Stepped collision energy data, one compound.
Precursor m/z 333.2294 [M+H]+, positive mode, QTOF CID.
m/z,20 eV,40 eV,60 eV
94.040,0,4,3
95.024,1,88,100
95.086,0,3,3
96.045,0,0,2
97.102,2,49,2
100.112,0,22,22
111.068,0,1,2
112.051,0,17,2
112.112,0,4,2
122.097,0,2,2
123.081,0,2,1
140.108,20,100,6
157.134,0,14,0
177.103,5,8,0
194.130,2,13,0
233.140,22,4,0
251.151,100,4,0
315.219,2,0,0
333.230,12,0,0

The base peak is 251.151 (C12H19N4O2+) when the collision energy is low and 95.024 (C4H3N2O+) when it is high.
Q: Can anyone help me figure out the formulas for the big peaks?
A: 251.151 C12H19N4O2+, 233.140 C12H17N4O+, 194.130 C10H16N3O+, 157.134 C8H17N2O+, 140.108 C8H14NO+, 112.051 C4H6N3O+, 100.112 C6H14N+, 97.102 C7H13+
Q: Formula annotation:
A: C18H28N4O2
Q: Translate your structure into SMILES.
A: CCC1(CC)CNC(=O)C1NC(=O)c1ccn(C2CCCCC2)n1
